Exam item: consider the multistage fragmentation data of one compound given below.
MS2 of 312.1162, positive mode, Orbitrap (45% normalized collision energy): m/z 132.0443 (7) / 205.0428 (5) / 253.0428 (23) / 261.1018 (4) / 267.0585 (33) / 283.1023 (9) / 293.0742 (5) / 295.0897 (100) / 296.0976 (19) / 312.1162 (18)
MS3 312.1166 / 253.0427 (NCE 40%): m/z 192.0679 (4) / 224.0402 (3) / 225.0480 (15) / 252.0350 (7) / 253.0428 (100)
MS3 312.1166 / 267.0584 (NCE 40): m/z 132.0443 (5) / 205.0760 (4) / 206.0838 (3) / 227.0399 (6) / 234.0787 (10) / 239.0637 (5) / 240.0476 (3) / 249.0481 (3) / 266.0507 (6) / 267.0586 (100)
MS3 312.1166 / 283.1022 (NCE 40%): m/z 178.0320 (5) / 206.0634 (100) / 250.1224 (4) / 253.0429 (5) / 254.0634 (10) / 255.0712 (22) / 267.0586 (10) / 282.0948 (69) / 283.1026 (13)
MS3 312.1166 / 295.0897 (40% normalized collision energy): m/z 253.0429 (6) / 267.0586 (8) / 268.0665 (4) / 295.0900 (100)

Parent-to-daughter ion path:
C17H18N3OS+, minus C3H9N gives C14H9N2OS+
C17H18N3OS+, minus C2H7N gives C15H11N2OS+
C17H18N3OS+, minus HN2 gives C17H17NOS+
C17H18N3OS+, minus H3N gives C17H15N2OS+
{"adduct": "[M+H]+", "formula": "C17H17N3OS", "smiles": "Nn1c(Cc2ccccc2)nc2sc3c(c2c1=O)CCCC3"}
